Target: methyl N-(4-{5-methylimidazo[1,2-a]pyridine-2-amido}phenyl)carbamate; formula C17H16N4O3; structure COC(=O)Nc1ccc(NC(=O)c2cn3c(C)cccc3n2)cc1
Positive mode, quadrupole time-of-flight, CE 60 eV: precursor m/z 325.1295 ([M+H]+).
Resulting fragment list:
77.0387 17 C6H5+
78.0343 11
90.0339 4 C6H4N+
103.0295 21 C6H3N2+
104.0498 65 C7H6N+
131.0608 100 C8H7N2+
159.0557 39 C9H7N2O+
275.0933 4 C16H11N4O+
